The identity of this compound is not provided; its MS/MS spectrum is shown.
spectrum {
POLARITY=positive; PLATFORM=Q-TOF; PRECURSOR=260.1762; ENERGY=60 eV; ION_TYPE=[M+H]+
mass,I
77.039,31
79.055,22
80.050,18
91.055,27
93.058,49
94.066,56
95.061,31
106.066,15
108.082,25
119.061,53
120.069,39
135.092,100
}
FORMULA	C15H21N3O
RDBE	7
NAME	N-(1-methyl-4,5,6,7-tetrahydro-1H-indazol-4-yl)cyclohex-3-ene-1-carboxamide
SMILES	Cn1ncc2c1CCCC2NC(=O)C1CC=CCC1
